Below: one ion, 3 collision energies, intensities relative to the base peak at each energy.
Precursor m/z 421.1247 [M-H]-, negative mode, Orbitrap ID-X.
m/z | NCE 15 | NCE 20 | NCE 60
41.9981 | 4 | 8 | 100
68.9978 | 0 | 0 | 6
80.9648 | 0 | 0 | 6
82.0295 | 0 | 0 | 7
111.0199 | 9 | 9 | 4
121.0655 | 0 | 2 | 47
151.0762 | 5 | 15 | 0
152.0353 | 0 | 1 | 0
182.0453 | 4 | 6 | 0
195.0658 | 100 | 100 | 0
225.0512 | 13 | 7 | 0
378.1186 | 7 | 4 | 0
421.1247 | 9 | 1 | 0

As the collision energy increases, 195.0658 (C10H11O4-) gives way to 41.9981 (CNO-) as the dominant ion.
Product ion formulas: 225.0512 C9H9N2O5-; 195.0658 C10H11O4-; 151.0762 C9H11O2-; 121.0655 C8H9O-; 41.9981 CNO-. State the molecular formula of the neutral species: C19H22N2O9. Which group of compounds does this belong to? Nucleosides, nucleotides, and analogues > Pyrimidine nucleosides. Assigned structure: COc1cc(C)c(C(=O)OC2C(CO)OC(n3ccc(=O)[nH]c3=O)C2O)c(OC)c1. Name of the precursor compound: kipukasin D.
